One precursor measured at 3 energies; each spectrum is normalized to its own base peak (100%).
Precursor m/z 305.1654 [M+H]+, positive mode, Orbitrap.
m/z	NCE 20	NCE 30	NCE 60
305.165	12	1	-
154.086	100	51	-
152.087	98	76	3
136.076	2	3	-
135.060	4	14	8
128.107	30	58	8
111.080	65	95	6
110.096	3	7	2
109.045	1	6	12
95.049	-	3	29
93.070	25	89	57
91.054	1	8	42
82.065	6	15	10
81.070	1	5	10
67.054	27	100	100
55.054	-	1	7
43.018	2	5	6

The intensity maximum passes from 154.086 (C8H12NO2+) at low energy to 67.054 (C5H7+) at high energy.
Formula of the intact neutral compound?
C17H21FN2O2
Please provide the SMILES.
O=C(NC1CC1c1cccc(F)c1)N1C2CCC1C(CO)C2
